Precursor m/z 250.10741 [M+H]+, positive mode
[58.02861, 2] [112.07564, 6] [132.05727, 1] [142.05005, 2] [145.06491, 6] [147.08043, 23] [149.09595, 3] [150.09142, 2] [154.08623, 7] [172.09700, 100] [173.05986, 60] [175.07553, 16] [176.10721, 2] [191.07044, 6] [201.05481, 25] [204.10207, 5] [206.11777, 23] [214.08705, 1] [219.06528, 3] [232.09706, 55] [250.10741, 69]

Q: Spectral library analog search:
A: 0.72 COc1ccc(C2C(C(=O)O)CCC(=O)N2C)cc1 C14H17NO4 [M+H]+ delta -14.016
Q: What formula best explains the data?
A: C13H15NO4
Q: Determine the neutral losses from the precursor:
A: H2O (water) to 232.09706, CO2 (carbon dioxide) to 206.11777
Q: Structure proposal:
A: COc1cccc(C2C(C(=O)O)CC(=O)N2C)c1
Q: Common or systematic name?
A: 2-(3-methoxyphenyl)-1-methyl-5-oxopyrrolidine-3-carboxylic acid
Q: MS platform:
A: Orbitrap ID-X
Q: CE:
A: 20% (normalized)
